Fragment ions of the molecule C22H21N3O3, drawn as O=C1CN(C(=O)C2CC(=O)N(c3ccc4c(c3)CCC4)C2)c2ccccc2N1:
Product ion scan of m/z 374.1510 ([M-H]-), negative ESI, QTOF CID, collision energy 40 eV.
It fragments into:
117.046 [544] C7H5N2-
133.041 [473] C7H5N2O-
145.041 [655] C8H5N2O-
147.057 [999] C8H7N2O-
200.108 [156] C13H14NO-
215.083 [151] C12H11N2O2-
226.087 [275] C14H12NO2-
374.152 [417] C22H20N3O3-
CCS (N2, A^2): 198.3
